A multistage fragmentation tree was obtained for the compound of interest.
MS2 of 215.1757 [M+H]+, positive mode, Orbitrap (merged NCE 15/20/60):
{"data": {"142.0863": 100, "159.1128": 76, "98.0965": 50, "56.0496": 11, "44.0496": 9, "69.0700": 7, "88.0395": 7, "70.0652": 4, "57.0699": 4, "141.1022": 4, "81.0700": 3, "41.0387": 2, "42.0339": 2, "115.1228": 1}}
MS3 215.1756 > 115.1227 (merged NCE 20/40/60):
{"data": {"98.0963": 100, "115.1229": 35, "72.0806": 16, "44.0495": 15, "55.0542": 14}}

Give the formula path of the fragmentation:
C11H23N2O2+ -(C5H8O2)-> C6H15N2+
What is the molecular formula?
C11H22N2O2
Compound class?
Organoheterocyclic compounds > Piperidines
Please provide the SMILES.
CC(C)(C)OC(=O)N1CCC(CN)CC1
